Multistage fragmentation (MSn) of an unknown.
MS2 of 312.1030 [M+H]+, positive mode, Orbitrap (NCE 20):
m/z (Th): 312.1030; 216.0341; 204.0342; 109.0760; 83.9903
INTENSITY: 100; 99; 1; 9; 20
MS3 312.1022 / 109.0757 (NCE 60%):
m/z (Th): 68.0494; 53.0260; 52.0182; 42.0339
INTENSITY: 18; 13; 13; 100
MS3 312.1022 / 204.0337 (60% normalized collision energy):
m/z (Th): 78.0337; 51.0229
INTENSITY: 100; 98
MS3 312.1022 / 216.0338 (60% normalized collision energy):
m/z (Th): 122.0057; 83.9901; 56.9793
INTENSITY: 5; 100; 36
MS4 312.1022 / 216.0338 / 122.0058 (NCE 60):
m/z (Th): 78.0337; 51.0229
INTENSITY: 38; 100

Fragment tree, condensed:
C14H14N7S+, minus C8H5N5S gives C6H9N2+
C14H14N7S+, minus C6H8N2 gives C8H6N5S+
C14H14N7S+, minus C5H8N2 gives C9H6N5S+
1. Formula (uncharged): C14H13N7S
2. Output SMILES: Cc1cc(C)n(Cc2nnc3sc(-c4ccncc4)nn23)n1
